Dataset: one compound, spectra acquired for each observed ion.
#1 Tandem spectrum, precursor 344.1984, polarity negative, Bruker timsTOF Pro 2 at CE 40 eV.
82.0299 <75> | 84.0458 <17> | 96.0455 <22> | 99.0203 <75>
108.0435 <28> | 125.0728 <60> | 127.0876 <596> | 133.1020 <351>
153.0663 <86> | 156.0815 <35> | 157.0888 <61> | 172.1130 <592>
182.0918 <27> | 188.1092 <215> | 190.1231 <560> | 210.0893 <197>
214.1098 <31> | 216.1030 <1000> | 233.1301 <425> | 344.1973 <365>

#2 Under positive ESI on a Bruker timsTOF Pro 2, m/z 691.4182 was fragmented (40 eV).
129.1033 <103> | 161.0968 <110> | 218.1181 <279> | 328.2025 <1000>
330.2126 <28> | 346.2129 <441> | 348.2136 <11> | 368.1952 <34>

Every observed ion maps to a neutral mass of 345.2057 from 344.1984 as [M-H]-, 345.2055 from 691.4182 as [2M+H]+.
{"formula": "C19H27N3O3", "fragments": "from the [2M+H]+ precursor, 346.2129 C19H28N3O3+, 328.2025 C19H26N3O2+, 218.1181 C13H16NO2+, 161.0968 C11H13O+, 129.1033 C6H13N2O+", "smiles": "O=C1CCC(NC(=O)CNC(=O)c2ccc(C(C)(C)C)cc2)CCN1", "name": "2-[(4-tert-butylphenyl)formamido]-N-(7-oxoazepan-4-yl)acetamide"}
